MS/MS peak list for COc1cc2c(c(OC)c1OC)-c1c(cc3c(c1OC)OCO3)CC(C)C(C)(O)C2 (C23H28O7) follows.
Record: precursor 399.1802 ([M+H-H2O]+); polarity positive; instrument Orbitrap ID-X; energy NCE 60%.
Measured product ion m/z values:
peakList = [(299.091,100),(285.075,45),(315.086,45),(300.062,41),(284.068,39),(323.128,37),(295.133,34),(255.065,33),(353.138,28),(279.101,26),(311.091,25),(322.119,24),(256.073,24),(269.080,23),(272.068,23),(291.101,23),(264.114,22),(307.096,22),(297.075,21),(257.080,21)]
